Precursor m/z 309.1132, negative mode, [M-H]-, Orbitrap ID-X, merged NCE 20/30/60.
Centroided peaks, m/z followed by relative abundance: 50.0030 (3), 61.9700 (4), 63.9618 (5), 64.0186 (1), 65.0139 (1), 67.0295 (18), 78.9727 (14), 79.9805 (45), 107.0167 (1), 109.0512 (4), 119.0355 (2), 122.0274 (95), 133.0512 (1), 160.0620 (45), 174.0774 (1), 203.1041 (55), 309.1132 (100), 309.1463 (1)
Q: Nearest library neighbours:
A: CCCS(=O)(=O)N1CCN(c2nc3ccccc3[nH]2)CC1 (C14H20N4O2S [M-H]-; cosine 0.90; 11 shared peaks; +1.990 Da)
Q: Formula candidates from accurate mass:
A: C11H19F5O4 (+0.4 ppm), C12H18N6O2S (-2.3 ppm), C12H24ClN2O3P (-2.7 ppm), C12H20F6S (+4.8 ppm); 24 CHNOPSFCl formulas within 5 ppm
Q: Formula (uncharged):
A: C12H18N6O2S
Q: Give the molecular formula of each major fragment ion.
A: 203.1041 C9H11N6-; 160.0620 C7H6N5-; 122.0274 C3H8NO2S-
Q: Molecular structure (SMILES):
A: CCCS(=O)(=O)NCCNc1ccc(-n2cccn2)nn1
